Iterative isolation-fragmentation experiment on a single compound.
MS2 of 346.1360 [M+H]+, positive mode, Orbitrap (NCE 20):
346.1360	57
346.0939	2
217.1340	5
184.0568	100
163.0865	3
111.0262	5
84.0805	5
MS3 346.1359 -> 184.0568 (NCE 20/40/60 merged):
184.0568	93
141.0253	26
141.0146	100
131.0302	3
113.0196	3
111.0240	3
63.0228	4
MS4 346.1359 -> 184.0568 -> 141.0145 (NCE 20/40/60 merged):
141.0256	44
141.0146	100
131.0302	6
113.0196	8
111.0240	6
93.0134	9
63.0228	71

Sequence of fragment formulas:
C18H18F2N3O2+ -(C9H10N2O)-> C9H8F2NO+ -(C2H5N)-> C7H3F2O+
Formula	C18H17F2N3O2
Smiles	Cc1nn(CCNC(=O)c2c(F)cccc2F)c(C)c1-c1ccco1
